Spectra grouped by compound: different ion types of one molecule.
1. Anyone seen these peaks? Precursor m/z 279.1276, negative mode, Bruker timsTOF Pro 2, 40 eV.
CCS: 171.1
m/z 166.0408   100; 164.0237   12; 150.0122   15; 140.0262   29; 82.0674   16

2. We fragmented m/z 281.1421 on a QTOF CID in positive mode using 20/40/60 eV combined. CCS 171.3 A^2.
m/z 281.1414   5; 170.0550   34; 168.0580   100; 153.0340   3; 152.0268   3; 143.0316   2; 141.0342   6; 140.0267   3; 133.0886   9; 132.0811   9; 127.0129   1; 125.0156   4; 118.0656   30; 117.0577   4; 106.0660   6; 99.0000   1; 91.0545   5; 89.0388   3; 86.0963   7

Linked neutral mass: 280.1349 from 279.1276 as [M-H]-; 280.1348 from 281.1421 as [M+H]+
1. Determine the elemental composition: C15H21ClN2O
2. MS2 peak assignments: from the [M-H]- precursor, 150.0122 C8H5ClN-, 140.0262 C7H7ClN-, 82.0674 C5H8N-
3. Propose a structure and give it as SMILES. Cc1cc(Cl)ccc1NC(C)C(=O)NC1CCCC1
4. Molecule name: 2-[(4-chloro-2-methylphenyl)amino]-N-cyclopentylpropanamide
